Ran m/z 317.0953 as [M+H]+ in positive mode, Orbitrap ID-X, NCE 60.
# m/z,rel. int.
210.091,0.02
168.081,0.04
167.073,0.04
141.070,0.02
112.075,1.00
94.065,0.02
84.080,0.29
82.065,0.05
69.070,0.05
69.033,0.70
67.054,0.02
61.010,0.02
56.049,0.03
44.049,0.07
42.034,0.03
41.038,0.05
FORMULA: C16H16N2O3S
SMILES: O=C1CCCN1CCN1c2cccc3cccc(c23)S1(=O)=O
